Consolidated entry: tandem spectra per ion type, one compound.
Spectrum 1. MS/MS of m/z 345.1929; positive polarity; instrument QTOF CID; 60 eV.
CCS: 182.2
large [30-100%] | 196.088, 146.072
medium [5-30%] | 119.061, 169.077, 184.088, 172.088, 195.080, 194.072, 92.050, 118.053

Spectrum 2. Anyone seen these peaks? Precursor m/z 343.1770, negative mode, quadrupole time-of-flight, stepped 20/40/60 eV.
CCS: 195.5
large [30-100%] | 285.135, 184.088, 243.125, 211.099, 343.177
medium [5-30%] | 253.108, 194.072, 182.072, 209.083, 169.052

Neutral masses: 344.1856 from 345.1929 as [M+H]+, 344.1843 from 343.1770 as [M-H]-.
{"formula": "C18H24N4O3", "fragments": "from the [M-H]- precursor, 285.135 C15H17N4O2-; 253.108 C14H13N4O-; 243.125 C13H15N4O-; 211.099 C12H11N4-; 184.088 C11H10N3-", "smiles": "O=C(CC(C)(C)O)N1CC(OC)CC1c1nc(-c2cccnc2)c[nH]1", "name": "3-hydroxy-1-[(2S,4R)-4-methoxy-2-[4-(pyridin-3-yl)-1H-imidazol-2-yl]pyrrolidin-1-yl]-3-methylbutan-1-one"}
